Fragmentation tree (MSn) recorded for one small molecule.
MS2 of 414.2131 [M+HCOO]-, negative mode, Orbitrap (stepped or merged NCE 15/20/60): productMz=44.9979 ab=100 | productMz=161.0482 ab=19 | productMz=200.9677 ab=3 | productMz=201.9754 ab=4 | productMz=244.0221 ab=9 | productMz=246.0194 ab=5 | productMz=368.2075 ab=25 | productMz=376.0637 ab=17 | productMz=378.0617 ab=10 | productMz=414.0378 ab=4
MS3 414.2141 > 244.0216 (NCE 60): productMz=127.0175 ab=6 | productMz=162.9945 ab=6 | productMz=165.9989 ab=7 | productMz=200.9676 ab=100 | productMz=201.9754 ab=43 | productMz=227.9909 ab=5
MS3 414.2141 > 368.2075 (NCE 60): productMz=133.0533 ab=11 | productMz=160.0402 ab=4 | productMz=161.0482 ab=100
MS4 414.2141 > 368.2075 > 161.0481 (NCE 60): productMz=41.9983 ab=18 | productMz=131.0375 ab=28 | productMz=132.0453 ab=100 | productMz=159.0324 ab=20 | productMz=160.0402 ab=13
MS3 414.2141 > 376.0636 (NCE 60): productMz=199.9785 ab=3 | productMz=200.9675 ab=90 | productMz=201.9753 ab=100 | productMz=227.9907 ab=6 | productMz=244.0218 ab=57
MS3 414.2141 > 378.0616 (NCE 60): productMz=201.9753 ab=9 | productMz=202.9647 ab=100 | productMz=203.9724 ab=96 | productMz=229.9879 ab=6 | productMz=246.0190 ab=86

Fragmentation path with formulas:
C21H28N5O4- -(CH2O2)-> C20H26N5O2- -(C11H19N4)-> C9H7NO2-
C21H28N5O4- -(H20O)-> C21H8N5O3-
FORMULA: C20H27N5O2
CLASS: Organoheterocyclic compounds > Quinolines and derivatives > Quinolones and derivatives
SMILES: O=C1CCc2cc(OCCCCc3nnnn3C3CCCCC3)ccc2N1
NAME: cilostazol
